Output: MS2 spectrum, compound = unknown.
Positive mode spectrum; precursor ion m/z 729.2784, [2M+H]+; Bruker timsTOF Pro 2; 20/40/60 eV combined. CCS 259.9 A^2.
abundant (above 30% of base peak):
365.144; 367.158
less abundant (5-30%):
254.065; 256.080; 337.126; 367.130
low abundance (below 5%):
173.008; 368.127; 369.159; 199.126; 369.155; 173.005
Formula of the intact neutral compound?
C17H21FN4O2S
Identity:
1-(2-fluoro-3-methylbenzenesulfonyl)-4-{1H,4H,5H,6H-pyrrolo[3,4-c]pyrazol-1-yl}piperidine
Structure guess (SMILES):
Cc1cccc(S(=O)(=O)N2CCC(n3ncc4c3CNC4)CC2)c1F
